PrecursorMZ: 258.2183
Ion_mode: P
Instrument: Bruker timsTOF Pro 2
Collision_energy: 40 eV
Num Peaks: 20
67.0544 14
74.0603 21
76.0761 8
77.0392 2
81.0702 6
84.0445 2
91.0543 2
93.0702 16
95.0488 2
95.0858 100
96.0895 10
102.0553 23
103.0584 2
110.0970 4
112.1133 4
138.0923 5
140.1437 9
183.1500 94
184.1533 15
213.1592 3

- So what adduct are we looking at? [M+H]+
- Neutral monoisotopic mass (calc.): 257.2103
- Candidate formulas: C13H27N3O2 (+2.7 ppm)
- Empirical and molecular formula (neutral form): C13H27N3O2
- Structural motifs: alcohol, tertiary amine, urea
- Inferred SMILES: CN(C)CC1(CNC(=O)N(C)CCO)CCCC1
- Any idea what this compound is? 1-({1-[(dimethylamino)methyl]cyclopentyl}methyl)-3-(2-hydroxyethyl)-3-methylurea
